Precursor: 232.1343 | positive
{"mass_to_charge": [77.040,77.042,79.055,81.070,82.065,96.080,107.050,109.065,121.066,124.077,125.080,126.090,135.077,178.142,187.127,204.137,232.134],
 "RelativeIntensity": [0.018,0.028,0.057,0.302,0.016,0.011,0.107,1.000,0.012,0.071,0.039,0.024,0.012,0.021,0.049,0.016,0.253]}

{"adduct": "[M+H-H2O]+", "formula": "C14H19NO3", "fragments": "124.077 C7H10NO+; 109.065 C7H9O+; 107.050 C7H7O+; 81.070 C6H9+; 79.055 C6H7+", "smiles": "C1C2CCCC12C(=O)NC1CC1C1CC1C(=O)O", "instrument": "Bruker timsTOF Pro 2", "collision_energy": "20 eV", "ccs": "156.9"}
